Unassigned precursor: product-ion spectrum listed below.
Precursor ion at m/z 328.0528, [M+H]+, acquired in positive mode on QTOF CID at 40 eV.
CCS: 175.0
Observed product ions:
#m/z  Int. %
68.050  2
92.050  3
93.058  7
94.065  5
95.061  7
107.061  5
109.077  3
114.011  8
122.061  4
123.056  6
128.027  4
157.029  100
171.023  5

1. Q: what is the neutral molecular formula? C13H14ClN3O3S
2. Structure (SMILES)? n1cc(S(=O)(=O)Nc2ccc(Cl)c(OC)c2)n2c1CCC2
3. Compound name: N-(4-chloro-3-methoxyphenyl)-5H,6H,7H-pyrrolo[1,2-a]imidazole-3-sulfonamide
